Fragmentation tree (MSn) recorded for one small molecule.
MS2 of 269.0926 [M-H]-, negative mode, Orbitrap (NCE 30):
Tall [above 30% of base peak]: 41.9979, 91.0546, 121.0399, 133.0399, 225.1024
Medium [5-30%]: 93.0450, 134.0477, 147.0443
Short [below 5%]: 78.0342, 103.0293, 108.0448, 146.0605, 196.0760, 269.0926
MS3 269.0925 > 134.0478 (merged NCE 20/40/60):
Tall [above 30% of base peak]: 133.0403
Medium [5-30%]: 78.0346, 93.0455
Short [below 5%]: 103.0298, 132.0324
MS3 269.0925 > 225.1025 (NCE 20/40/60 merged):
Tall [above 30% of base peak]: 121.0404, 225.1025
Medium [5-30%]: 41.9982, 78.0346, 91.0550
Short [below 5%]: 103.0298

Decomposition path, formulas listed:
C15H13N2O3- -(C8H7O2)-> C7H6N2O-
C15H13N2O3- -(CO2)-> C14H13N2O-
Suggest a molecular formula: C15H14N2O3. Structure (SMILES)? O=C(NC(Cc1ccccc1)C(=O)O)c1cccnc1.
